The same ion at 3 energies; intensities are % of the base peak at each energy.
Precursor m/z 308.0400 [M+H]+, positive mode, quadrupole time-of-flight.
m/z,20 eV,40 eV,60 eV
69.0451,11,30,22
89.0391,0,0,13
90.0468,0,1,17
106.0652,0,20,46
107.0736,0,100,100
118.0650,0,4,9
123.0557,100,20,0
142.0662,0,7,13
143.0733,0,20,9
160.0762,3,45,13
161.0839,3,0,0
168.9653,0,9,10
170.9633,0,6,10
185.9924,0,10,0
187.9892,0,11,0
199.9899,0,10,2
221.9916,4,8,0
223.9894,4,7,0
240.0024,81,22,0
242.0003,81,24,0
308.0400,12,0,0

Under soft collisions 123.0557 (C6H7N2O+) leads; under hard collisions 107.0736 (C7H9N+) leads.
Deduce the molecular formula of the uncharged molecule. C13H14BrN3O. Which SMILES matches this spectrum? Cc1ccc(Br)cc1NC(=O)CCn1cccn1.
